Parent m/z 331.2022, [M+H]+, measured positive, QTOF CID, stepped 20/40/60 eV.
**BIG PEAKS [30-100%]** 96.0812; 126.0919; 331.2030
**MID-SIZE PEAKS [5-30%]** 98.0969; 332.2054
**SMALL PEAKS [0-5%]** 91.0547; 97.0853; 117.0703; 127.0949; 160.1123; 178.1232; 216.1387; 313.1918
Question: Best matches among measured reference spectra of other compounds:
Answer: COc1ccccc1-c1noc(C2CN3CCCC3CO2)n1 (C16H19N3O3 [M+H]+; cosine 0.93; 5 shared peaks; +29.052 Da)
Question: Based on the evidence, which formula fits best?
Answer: C19H26N2O3
Question: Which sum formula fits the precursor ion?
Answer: C19H27N2O3+
Question: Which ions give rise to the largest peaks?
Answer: 126.0919 C7H12NO+, 98.0969 C6H12N+, 96.0812 C6H10N+
Question: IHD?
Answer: 8
Question: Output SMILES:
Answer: CC1(c2ccccc2)CN(C(=O)C2CN3CCCC3CO2)CCO1
